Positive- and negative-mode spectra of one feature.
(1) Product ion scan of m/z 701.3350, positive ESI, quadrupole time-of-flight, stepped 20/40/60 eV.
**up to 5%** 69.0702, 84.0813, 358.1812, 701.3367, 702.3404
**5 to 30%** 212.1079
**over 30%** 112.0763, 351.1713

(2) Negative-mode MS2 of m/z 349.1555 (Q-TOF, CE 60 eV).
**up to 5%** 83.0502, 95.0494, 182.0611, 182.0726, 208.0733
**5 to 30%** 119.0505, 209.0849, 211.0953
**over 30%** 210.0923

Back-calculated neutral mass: 350.1639 from 701.3350 as [2M+H]+, 350.1628 from 349.1555 as [M-H]-.
{"formula": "C21H22N2O3", "fragments": "from the [M-H]- precursor, 210.0923 C14H12NO-; 209.0849 C14H11NO-; 119.0505 C8H7O-", "smiles": "O=C1CCCCC(C(=O)Nc2cccc(-c3ccc4c(c3)CCO4)c2)N1"}
